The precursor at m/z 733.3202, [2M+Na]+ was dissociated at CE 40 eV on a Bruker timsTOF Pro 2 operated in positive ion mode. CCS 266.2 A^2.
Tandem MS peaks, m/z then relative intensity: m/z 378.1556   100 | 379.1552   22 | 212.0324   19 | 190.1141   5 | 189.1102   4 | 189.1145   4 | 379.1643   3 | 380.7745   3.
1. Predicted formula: C18H21N5O3
2. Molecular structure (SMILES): Cc1cc(CNC(=O)Cc2nc(-c3ccco3)oc2C)nc(N(C)C)n1
